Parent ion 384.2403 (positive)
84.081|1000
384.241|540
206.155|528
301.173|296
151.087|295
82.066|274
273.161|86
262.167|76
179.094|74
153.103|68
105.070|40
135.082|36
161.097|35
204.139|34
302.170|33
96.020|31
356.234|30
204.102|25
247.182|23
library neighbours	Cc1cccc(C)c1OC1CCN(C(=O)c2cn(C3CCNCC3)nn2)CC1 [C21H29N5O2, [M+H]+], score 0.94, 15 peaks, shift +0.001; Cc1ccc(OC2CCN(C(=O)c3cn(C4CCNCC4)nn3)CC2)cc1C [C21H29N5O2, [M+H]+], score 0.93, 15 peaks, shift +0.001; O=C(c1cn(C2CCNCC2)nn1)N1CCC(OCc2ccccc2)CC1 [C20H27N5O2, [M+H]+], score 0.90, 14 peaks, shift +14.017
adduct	[M+H]+
formula	C21H29N5O2
fragments	262.167 C13H20N5O+; 206.155 C13H20NO+; 179.094 C8H11N4O+; 161.097 C11H13O+; 135.082 C9H11O+; 105.070 C8H9+; 84.081 C5H10N+; 82.066 C5H8N+
diagnostic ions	84.081 = tetrahydropyridinium (piperidine type)
smiles	Cc1ccc(C)c(OC2CCN(C(=O)c3cn(C4CCNCC4)nn3)CC2)c1
name	4-(2,5-dimethylphenoxy)-1-[1-(piperidin-4-yl)-1H-1,2,3-triazole-4-carbonyl]piperidine
instrument	Bruker timsTOF Pro 2
collision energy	20/40/60 eV combined
ccs	202.8
